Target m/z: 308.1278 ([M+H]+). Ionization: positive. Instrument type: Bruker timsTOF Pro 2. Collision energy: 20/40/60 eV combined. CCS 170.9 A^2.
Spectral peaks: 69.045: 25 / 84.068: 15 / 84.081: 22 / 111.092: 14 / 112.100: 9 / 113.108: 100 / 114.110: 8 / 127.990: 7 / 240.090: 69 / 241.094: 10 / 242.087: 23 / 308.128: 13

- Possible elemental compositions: C14H18ClN5O (+1.7 ppm), C12H17N7OS (-3.3 ppm), C9H18FN7O2S (-7.0 ppm), C13H19F2NO5 (-8.5 ppm); 39 CHNOPSFCl formulas within 10 ppm
- Provide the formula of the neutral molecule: C14H18ClN5O
- Anyone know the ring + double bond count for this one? 8
- Structure, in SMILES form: CCN1CCN(C(=O)c2cc(Cl)c[nH]2)CC1c1ncc[nH]1
